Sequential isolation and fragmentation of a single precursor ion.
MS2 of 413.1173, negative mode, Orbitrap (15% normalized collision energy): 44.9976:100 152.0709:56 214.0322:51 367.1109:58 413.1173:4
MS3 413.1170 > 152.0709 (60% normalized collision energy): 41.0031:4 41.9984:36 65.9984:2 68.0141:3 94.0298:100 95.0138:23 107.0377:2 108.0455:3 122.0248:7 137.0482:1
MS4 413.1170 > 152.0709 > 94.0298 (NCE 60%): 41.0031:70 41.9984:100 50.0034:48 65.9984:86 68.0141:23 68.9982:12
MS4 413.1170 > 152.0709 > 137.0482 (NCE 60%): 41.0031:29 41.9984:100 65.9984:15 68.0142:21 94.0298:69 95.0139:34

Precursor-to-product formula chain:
C21H21N2O5S- -(C13H11NO3S)-> C8H10NO2- -(C3H6O)-> C5H4NO-
C21H21N2O5S- -(C13H11NO3S)-> C8H10NO2- -(CH3)-> C7H7NO2-
What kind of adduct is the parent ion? [M+HCOO]-
Give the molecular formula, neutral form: C20H20N2O3S
Structure, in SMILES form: COc1cc(NC(=O)NCc2ccccc2-c2ccsc2)cc(OC)c1
